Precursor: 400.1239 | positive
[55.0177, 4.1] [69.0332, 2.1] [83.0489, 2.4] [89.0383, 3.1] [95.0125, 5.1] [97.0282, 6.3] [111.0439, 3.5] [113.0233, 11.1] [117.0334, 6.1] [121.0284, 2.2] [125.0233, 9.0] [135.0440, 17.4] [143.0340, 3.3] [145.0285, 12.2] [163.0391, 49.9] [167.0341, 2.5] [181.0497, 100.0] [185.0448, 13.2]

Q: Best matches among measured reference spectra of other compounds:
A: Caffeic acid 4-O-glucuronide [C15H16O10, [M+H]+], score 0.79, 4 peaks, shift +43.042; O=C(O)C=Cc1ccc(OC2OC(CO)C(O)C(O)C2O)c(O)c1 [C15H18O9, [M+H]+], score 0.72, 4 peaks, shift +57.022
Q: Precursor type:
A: [M+NH4]+
Q: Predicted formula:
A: C17H18O10
Q: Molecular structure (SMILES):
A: c1cc(C=CC(=O)OC2C(O)C=C(C(=O)O)OC2C(O)CO)cc(O)c1O
Q: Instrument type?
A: Orbitrap ID-X
Q: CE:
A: NCE 15/20/60 merged
